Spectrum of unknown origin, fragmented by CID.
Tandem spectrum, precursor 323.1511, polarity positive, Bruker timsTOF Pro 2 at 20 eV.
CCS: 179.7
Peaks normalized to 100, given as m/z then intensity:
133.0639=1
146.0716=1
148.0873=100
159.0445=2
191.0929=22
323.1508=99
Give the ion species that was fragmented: [M+H]+
What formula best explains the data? C18H18N4O2
Name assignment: 6-[1-(3-methyl-1-benzofuran-2-carbonyl)pyrrolidin-2-yl]pyridazin-3-amine
Deduced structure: Cc1c(C(=O)N2CCCC2c2ccc(N)nn2)oc2ccccc12
